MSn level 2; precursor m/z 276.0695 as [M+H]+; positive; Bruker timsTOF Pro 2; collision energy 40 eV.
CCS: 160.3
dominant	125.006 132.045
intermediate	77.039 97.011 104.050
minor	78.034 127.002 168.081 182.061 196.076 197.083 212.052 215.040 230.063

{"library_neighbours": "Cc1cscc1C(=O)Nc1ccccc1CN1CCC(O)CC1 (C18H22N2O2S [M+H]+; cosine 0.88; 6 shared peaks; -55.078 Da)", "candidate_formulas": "C9H16F3NOS2 (-1.2 ppm), C14H13NO3S (+2.2 ppm), C11H11F2NO5 (+6.2 ppm); 32 CHNOPSFCl formulas within 10 ppm", "formula": "C14H13NO3S", "fragments": "132.045 C8H6NO+; 125.006 C6H5OS+; 104.050 C7H6N+", "smiles": "Cc1ccc(C(=O)Nc2cccc(CC(=O)O)c2)s1"}
